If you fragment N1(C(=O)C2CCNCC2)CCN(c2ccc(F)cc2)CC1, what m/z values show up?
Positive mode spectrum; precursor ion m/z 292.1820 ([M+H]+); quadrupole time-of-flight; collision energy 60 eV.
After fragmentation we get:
	[77.0388, 156] C6H5+
	[82.0648, 116] C5H8N+
	[84.0808, 968] C5H10N+
	[93.0572, 253] C6H7N+
	[94.0652, 780] C6H8N+
	[96.0372, 73] C6H5F+
	[109.0452, 108] C7H6F+
	[112.0759, 441] C6H10NO+
	[122.0409, 87] C7H5FN+
	[124.0557, 89] C7H7FN+
	[136.0560, 308] C8H7FN+
	[138.0718, 1000] C8H9FN+
CCS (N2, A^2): 176.0
